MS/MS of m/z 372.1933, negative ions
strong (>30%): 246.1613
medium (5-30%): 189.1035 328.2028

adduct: [M-H]-
formula: C20H27N3O4
precursor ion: C20H26N3O4-
fragments: 328.2028 C19H26N3O2-; 246.1613 C14H20N3O-; 189.1035 C11H13N2O-
smiles: C1CCCCN(CC(=O)Nc2cccc(NC(=O)C3(C(=O)O)CCC3)c2)C1
instrument: Bruker timsTOF Pro 2
collision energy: 20 eV
ccs: 214.7
